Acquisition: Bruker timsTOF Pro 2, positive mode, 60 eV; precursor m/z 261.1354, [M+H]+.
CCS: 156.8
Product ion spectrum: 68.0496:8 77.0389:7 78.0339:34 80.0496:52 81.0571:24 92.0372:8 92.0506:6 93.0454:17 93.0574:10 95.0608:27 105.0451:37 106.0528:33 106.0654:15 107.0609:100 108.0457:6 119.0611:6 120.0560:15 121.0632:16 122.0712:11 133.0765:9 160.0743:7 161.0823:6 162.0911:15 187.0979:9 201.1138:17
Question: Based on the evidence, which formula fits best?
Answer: C13H16N4O2
Question: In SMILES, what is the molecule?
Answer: n1(C)cccc1-c1nnc2n1CC(C(=O)OC)CC2
